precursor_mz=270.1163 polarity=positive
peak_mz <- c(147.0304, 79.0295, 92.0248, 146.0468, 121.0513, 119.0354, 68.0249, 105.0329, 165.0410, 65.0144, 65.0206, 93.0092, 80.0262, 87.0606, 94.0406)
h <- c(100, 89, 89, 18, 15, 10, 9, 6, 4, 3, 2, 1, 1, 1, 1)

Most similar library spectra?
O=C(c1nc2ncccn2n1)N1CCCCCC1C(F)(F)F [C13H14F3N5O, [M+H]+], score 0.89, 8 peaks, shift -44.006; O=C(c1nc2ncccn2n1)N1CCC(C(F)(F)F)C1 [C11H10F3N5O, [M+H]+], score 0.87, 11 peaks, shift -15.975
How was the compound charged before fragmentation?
[M+H]+
Formula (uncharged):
C11H13F2N5O
What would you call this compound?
N-(3,3-difluoro-2-methylbutan-2-yl)-[1,2,4]triazolo[1,5-a]pyrimidine-2-carboxamide
Identify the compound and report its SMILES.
CC(F)(F)C(C)(C)NC(=O)c1nc2ncccn2n1
MS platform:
Bruker timsTOF Pro 2
Collision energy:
60 eV
CCS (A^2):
160.3
